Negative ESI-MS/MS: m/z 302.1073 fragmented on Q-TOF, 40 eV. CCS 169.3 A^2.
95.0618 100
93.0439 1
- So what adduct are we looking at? [M-H]-
- Candidate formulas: C13H19ClFN3O2 (-1.3 ppm), C10H22FNO6S (-2.0 ppm), C16H18ClN3O (+2.4 ppm), C8H22ClN5O3S (+4.6 ppm), C13H18FNO6 (+9.1 ppm); 36 CHNOPSFCl formulas within 10 ppm
- What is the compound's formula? C16H18ClN3O
- What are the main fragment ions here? 95.0618 C5H7N2-
- Give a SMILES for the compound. c1cccc(C2(CNC(=O)Cc3cc(C)[nH]n3)CC2)c1Cl
